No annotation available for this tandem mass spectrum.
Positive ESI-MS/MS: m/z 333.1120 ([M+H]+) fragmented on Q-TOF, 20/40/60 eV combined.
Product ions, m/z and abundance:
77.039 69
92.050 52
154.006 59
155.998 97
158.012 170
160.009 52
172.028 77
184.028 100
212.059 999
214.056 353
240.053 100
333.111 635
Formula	C16H17ClN4O2
Smiles	C1CN(c2cn[nH]c(=O)c2Cl)CCC1C(=O)Nc1ccccc1
Name	1-(5-chloro-6-oxo-1,6-dihydropyridazin-4-yl)-N-phenylpiperidine-4-carboxamide
